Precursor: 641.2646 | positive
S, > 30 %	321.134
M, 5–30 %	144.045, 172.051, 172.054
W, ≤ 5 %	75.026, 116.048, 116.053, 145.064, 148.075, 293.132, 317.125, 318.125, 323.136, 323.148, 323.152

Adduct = [2M+H]+
Formula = C18H16N4O2
Fragments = 321.134 C18H17N4O2+, 172.051 C9H6N3O+, 144.045 C9H6NO+, 116.048 C8H6N+
Smiles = O=C(c1cccc(-n2ccnn2)c1)N1CCCc2cccc(O)c21
Name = 1-[3-(1H-1,2,3-triazol-1-yl)benzoyl]-1,2,3,4-tetrahydroquinolin-8-ol
Instrument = Bruker timsTOF Pro 2
Collision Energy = stepped 20/40/60 eV
Ccs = 245.8
